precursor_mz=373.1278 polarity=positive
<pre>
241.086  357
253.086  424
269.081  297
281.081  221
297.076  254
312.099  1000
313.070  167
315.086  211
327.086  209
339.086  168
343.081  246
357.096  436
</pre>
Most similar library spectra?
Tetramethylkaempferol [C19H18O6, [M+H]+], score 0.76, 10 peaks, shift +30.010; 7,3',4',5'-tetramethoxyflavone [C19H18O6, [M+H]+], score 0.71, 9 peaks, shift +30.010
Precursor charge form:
[M+H]+
Formulas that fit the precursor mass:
C20H20O7 (-1.0 ppm), C11H17ClF4N8 (+1.2 ppm), C21H21FO3S (+2.6 ppm), C9H16F4N10S (-3.0 ppm); 62 CHNOPSFCl formulas within 5 ppm
Provide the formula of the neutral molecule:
C20H20O7
Which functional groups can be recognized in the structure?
methoxy; benzene ring
Structural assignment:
COc1cc(OC)c2c(=O)c(OC)c(-c3ccc(OC)c(OC)c3)oc2c1
What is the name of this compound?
Quercetin pentamethyl ether
Reported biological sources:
Kaempferia parviflora, Melicope triphylla, Melicope subunifoliolata
MS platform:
Orbitrap ID-X
Collision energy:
NCE 60%
